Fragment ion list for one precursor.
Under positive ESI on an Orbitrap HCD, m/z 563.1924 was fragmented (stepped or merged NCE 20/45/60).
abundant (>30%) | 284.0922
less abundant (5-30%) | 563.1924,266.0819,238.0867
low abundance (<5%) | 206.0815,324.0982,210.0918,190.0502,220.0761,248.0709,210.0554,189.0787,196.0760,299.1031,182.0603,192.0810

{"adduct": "[M+H]+", "neutral_mass": "562.1852", "precursor_ion": "C32H27N4O6+", "formula": "C32H26N4O6", "smiles": "COc1cc2nccc(Oc3ccc(NC(=O)c4cc5c(n(-c6ccccc6)c4=O)CCCC5=O)nc3)c2cc1OC"}
